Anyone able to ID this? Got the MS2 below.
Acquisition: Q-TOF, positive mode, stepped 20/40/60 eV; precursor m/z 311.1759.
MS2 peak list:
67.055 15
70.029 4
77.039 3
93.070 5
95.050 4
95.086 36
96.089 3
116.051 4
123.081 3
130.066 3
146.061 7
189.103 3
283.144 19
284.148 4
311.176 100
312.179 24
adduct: [M+H]+
neutral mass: 310.1681
precursor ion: C19H23N2O2+
fragments: 283.144 C17H19N2O2+, 95.086 C7H11+, 67.055 C5H7+
neutral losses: C2H4 (ethylene) to 283.144
diagnostic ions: 77.039 = phenyl
formula: C19H22N2O2
rdbe: 10
groups: amide, nitrile, benzene ring, morpholine
smiles: C=CCC1(C(=O)N2CCOC(c3cccc(C#N)c3)C2)CCC1
